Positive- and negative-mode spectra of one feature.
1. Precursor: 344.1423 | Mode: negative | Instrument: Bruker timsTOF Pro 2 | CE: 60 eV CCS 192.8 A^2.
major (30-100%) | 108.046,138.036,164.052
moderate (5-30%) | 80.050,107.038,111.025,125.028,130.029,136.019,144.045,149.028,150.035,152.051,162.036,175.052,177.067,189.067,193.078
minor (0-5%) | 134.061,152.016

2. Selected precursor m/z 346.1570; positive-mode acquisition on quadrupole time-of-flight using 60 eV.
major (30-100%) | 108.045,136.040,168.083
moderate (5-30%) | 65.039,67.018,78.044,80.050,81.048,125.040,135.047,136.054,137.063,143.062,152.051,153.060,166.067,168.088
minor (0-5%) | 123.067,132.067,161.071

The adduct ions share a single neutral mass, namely 345.1496 from 344.1423 as [M-H]-, 345.1497 from 346.1570 as [M+H]+.
Suggest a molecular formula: C18H20FN3O3
What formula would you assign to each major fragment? from the [M-H]- precursor, 193.078 C10H10FN2O-; 164.052 C9H7FNO-; 162.036 C9H5FNO-; 138.036 C7H5FNO-; 108.046 C6H6NO-
Molecule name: 4-[4-(4-fluoro-3-methoxyphenyl)piperazine-1-carbonyl]-6-methylpyridin-2-ol
Top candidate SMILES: COc1cc(N2CCN(C(=O)c3cc(C)nc(O)c3)CC2)ccc1F
